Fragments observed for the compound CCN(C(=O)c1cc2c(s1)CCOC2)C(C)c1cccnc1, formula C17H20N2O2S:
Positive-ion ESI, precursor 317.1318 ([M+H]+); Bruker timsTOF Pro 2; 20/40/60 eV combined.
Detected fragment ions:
80.0502 7
93.0580 10
106.0658 35
108.0814 45
109.0113 10
111.0269 13
121.0766 3
136.0221 9
137.0060 30
149.1078 3
166.0327 14
167.0167 24
194.0639 12
246.0954 3
287.1218 4
317.1327 100
CCS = 182.2
